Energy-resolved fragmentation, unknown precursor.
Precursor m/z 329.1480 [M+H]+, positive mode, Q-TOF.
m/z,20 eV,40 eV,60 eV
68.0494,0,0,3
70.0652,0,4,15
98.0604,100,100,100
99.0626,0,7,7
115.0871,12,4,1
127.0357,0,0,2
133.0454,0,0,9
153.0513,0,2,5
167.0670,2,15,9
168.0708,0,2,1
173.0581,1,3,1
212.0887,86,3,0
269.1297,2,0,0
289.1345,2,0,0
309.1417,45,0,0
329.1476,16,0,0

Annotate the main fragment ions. 309.1417 C16H19F2N2O2+, 212.0887 C11H12F2NO+, 167.0670 C10H9F2+, 115.0871 C5H11N2O+, 98.0604 C5H8NO+, 70.0652 C4H8N+
Composition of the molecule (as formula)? C16H19F3N2O2
Connectivity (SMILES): CC(CC(=O)NC1CC(=O)N(C)C1)c1ccc(C(F)(F)F)cc1
